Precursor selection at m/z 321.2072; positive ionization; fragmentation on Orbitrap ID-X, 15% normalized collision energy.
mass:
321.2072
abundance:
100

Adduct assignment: [M+H]+. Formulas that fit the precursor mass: C12H25F5N4 (0.0 ppm), C20H24N4 (-0.5 ppm), C17H30F2OS (+4.3 ppm); 9 CHNOPSFCl formulas within 5 ppm. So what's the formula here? C20H24N4.
